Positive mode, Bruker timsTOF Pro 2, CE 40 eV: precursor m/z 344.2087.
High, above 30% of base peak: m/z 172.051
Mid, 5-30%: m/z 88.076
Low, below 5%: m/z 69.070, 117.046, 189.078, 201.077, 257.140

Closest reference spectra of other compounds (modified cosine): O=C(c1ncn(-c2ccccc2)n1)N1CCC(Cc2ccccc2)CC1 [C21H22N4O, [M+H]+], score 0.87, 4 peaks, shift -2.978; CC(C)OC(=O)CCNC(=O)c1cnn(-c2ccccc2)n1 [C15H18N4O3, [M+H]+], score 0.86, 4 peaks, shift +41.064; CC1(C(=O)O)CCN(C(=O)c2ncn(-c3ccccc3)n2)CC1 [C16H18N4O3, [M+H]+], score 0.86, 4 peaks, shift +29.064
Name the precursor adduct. [M+H]+
Candidate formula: C18H25N5O2
Q: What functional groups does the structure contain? amide; tertiary amine; benzene ring; morpholine
Enter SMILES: CCC(C)(CNC(=O)c1cnn(-c2ccccc2)n1)N1CCOCC1
